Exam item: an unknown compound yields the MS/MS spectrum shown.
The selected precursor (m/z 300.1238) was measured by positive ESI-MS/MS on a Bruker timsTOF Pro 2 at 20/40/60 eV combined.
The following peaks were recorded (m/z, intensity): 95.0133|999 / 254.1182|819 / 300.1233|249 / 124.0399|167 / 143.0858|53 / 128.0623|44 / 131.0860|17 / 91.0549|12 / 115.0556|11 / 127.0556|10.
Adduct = [M+H]+
Precursor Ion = C17H18NO4+
Formula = C17H17NO4
Rdbe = 10
Smiles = O=C(c1ccco1)N1CCC(C(=O)O)(c2ccccc2)CC1
